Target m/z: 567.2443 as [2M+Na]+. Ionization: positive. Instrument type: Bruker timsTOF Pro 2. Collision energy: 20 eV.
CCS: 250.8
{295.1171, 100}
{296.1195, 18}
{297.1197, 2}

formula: C14H16N4O2
fragments: 295.1171 C14H16N4NaO2+
